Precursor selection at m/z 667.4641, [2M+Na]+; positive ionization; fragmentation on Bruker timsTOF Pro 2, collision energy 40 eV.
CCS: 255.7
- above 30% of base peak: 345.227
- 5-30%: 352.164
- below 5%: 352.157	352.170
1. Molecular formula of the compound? C17H30N4O2
2. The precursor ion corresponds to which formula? C34H60N8NaO4+
3. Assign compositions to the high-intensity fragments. 345.227 C17H30N4NaO2+
4. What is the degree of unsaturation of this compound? 5
